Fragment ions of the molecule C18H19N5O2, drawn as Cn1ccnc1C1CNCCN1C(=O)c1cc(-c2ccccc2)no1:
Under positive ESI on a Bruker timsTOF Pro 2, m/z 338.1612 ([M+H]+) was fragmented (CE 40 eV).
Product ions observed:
Big peaks (above 30% of base peak) | 83.060 [C4H7N2+]; 97.076 [C5H9N2+]; 144.045 [C9H6NO+]
Mid-size peaks (5-30%) | 95.061 [C5H7N2+]; 107.061 [C6H7N2+]; 109.076 [C6H9N2+]; 116.050 [C8H6N+]; 124.087 [C6H10N3+]; 150.067 [C7H8N3O+]; 177.114 [C9H13N4+]; 193.108 [C9H13N4O+]; 215.081 [C12H11N2O2+]
CCS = 186.9
